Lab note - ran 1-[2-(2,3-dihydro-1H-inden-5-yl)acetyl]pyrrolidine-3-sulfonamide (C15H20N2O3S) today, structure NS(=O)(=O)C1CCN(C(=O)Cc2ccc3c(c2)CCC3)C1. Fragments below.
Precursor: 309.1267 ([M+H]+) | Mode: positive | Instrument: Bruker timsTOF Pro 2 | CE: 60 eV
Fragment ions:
       mass/charge  RelativeIntensity                ion
========================================================
           70.0658                 92             C4H8N+
           91.0547                729              C7H7+
          103.0550                 34              C8H7+
          115.0546                254              C9H7+
          116.0622                411              C9H8+
          128.0617                 38             C10H8+
          129.0702                183             C10H9+
          131.0859               1000            C10H11+
Collision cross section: 174.5
